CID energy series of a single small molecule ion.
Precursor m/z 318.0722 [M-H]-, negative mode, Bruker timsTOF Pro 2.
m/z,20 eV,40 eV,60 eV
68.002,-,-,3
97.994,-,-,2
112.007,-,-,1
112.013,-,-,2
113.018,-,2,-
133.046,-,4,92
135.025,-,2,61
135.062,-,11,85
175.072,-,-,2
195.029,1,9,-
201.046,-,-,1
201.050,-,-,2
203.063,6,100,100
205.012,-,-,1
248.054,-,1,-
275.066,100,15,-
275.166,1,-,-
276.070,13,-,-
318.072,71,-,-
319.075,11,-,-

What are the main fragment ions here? 275.066 C14H12FN2OS-, 135.062 C9H8F-, 135.025 C8H4FO-, 133.046 C9H6F-. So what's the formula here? C15H14FN3O2S. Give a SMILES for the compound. NC(=O)Cc1csc(NC(=O)C2(c3ccc(F)cc3)CC2)n1.
